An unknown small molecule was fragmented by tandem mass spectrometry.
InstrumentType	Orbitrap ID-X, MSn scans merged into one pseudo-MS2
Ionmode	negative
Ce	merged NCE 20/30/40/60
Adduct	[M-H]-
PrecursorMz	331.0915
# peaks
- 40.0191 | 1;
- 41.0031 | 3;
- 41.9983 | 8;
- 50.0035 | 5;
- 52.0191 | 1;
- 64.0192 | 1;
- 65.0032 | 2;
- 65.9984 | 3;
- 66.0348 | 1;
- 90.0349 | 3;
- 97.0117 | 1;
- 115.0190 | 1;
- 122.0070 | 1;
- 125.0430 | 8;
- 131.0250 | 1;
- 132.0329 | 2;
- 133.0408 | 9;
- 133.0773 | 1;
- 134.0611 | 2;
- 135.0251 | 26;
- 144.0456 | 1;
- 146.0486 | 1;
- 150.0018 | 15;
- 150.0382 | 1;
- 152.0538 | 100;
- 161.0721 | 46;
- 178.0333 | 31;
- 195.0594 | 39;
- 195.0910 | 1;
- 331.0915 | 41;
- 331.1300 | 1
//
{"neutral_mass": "332.0995", "precursor_ion": "C17H16FN2O2S-", "fragments": "195.0594 C9H11N2OS-; 178.0333 C9H8NOS-; 152.0538 C8H10NS-", "diagnostic_ions": "41.9983 = cyanate", "formula": "C17H17FN2O2S", "rdbe": "10", "groups": "amide, benzene ring, thiophene, aryl fluoride", "smiles": "c1(C(N)=O)c(NC(=O)Cc2ccc(F)cc2)sc2c1CCCC2"}
